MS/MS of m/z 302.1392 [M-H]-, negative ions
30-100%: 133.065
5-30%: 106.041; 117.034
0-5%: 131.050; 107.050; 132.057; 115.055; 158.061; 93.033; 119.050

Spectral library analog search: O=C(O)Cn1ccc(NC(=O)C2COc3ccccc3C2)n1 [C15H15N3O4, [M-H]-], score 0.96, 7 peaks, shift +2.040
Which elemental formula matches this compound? C17H21NO4
Note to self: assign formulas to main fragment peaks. 133.065 C9H9O-; 131.050 C9H7O-; 117.034 C8H5O-; 106.041 C7H6O-
What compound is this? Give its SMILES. O=C(O)C(CNC(=O)C1COc2ccccc2C1)CC1CC1
MS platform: Bruker timsTOF Pro 2
Which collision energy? 60 eV
Collision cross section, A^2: 180.0
